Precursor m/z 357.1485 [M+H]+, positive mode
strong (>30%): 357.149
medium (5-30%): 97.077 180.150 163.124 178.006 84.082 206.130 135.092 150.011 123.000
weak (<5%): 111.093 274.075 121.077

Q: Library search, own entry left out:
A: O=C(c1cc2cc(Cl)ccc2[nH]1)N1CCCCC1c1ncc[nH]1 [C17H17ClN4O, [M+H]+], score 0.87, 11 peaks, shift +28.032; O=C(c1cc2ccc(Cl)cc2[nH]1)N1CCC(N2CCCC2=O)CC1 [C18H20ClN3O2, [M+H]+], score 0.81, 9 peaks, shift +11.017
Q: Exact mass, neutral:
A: 356.1404
Q: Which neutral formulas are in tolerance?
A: C24H20O3 (-0.1 ppm), C19H21ClN4O (+2.3 ppm), C12H26FN4O3PS (-9.8 ppm), C10H22F2N8S2 (+9.9 ppm); 79 CHNOPSFCl formulas within 10 ppm
Q: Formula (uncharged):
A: C19H21ClN4O
Q: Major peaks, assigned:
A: 180.150 C10H18N3+; 163.124 C10H15N2+; 97.077 C5H9N2+
Q: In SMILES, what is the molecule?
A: CCn1ccnc1C1CCCCN1C(=O)c1cc2cc(Cl)ccc2[nH]1
Q: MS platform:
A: Bruker timsTOF Pro 2
Q: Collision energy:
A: 20/40/60 eV combined
Q: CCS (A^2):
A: 189.3
